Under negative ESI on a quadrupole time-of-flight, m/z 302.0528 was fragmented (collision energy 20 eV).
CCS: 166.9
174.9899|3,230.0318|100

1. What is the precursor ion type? [M-H]-
2. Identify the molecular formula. C12H17NO4S2
3. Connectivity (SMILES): Cc1cc(C)c(S(=O)(=O)N(CCC(=O)O)C2CC2)s1
4. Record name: 3-(N-cyclopropyl-3,5-dimethylthiophene-2-sulfonamido)propanoic acid
